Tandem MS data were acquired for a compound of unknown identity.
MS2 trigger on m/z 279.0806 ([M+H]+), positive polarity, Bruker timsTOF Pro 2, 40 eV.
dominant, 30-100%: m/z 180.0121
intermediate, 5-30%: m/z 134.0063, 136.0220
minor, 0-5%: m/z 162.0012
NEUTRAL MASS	278.0725
FORMULA	C13H14N2O3S
GROUPS	ester, amide, pyridine, thiophene
SMILES	CC(C)NC(=O)COC(=O)c1cnc2ccsc2c1
NAME	[(propan-2-yl)carbamoyl]methyl thieno[3,2-b]pyridine-6-carboxylate
